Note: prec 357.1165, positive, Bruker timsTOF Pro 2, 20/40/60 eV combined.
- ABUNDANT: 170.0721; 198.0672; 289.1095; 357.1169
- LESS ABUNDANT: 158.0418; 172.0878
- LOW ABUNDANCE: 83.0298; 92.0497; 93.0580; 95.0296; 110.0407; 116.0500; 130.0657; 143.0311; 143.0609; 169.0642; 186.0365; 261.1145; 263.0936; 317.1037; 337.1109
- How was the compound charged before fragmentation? [M+H]+
- What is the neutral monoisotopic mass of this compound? 356.1085
- Precursor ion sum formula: C18H15F2N4O2+
- Major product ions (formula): 337.1109 C18H14FN4O2+, 158.0418 C7H6F2NO+, 95.0296 C6H4F+
- Determine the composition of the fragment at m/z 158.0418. C7H6F2NO+
- Which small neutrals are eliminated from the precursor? FH (hydrogen fluoride) to 337.1109
- Provide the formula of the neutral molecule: C18H14F2N4O2
- What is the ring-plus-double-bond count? 13
- What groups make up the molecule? amide, aniline nitrogen, benzene ring, pyrimidine
- Translate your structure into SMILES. O=C(Nc1cccc(OC(F)F)c1)c1ccc(Nc2ncccn2)cc1
